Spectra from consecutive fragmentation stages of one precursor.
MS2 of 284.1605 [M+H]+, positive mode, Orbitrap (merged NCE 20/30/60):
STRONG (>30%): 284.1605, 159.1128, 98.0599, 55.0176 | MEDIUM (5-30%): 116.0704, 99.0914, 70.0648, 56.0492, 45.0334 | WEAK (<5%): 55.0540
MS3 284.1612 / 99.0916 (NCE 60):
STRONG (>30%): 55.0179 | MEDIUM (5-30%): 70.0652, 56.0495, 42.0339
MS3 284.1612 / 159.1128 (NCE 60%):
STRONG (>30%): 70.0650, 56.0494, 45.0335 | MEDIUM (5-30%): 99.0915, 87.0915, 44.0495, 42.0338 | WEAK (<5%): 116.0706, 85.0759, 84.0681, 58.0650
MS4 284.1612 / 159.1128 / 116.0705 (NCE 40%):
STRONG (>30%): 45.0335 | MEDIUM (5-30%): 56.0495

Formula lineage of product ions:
C13H22N3O4+, minus C8H11NO4 gives C5H11N2+
C13H22N3O4+, minus C6H7NO2 gives C7H15N2O2+, minus C2H5N gives C5H10NO2+
- Provide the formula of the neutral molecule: C13H21N3O4
- Compound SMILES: COCC(=O)N1CCN(C(=O)C2CCCC(=O)N2)CC1
